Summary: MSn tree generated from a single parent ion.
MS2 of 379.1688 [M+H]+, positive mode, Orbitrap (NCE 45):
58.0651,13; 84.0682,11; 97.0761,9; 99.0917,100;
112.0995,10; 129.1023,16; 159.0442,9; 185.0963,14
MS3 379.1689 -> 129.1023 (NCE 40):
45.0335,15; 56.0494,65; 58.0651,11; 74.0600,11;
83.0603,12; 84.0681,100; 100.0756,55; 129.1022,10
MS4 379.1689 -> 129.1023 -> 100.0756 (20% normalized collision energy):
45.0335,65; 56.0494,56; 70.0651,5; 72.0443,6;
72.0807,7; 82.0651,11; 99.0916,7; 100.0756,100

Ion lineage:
C19H27N2O4S+ -(C13H14O3S)-> C6H13N2O+ -(CH3N)-> C5H10NO+
- Based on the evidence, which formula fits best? C19H26N2O4S
- Translate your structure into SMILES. CCCOc1ccc2cc(S(=O)(=O)N3CCN(CCO)CC3)ccc2c1
